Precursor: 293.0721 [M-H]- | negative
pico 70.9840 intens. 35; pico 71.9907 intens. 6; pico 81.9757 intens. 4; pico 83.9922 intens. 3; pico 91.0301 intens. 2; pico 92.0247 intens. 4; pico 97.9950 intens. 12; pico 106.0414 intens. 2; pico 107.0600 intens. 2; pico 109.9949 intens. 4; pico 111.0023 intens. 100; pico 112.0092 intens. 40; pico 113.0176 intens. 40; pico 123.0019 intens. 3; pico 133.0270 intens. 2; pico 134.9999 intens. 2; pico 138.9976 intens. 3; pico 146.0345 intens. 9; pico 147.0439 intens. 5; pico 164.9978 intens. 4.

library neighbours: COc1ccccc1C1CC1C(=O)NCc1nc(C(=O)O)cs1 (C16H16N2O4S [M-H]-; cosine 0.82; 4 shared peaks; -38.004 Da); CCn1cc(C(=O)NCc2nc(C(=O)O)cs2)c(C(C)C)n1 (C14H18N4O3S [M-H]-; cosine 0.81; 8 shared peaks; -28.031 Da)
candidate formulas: C8H17ClF2N2O5 (-0.1 ppm), C12H14N4O3S (+2.4 ppm), C6H17Cl2FN6O2 (+6.7 ppm), C12H14F4N2S (-6.8 ppm), C11H18O7S (+7.0 ppm); 48 CHNOPSFCl formulas within 10 ppm
formula: C12H14N4O3S
fragments: 113.0176 C4H5N2S-, 111.0023 C4H3N2S-, 109.9949 C4H2N2S-
smiles: CCCn1cc(C(=O)NCc2nc(C(=O)O)cs2)cn1
instrument: Bruker timsTOF Pro 2
collision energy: 60 eV
ccs: 166.7
